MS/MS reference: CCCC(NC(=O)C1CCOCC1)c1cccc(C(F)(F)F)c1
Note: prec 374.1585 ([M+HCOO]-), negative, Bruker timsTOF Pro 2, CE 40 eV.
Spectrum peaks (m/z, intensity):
n & Product m/z & Relative intensity \\
1 & 145.0268 & 0.14 \\
2 & 285.1000 & 0.96 \\
3 & 286.1079 & 0.04 \\
4 & 286.1201 & 0.02 \\
5 & 298.1428 & 0.12 \\
6 & 310.1402 & 0.03 \\
7 & 310.1488 & 0.03 \\
8 & 328.1532 & 1.00 \\
9 & 329.1662 & 0.03 \\
Ion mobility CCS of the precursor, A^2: 188.9
